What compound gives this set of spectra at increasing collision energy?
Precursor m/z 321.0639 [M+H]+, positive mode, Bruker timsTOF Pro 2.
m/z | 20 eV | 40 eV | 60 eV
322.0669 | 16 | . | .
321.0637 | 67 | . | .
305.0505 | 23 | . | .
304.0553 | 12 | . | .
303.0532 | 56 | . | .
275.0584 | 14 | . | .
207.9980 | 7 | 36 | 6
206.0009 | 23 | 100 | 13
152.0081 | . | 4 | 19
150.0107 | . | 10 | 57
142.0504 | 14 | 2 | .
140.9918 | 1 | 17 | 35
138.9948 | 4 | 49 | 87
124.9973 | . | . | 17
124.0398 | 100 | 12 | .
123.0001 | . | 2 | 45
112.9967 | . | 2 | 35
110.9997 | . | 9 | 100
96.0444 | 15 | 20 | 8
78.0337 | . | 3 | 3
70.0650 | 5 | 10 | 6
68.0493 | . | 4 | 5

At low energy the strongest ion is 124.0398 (C6H6NO2+), but at high energy 110.9997 (C6H4Cl+) outgrows it.
1. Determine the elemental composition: C15H13ClN2O4
2. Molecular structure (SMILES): O=C(O)C1CCN(C(=O)c2cc(-c3cccc(Cl)c3)on2)C1
